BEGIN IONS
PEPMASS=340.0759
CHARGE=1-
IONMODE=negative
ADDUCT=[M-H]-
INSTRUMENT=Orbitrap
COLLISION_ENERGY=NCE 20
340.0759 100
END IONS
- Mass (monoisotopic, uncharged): 341.0834
- So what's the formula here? C17H15N3O3S
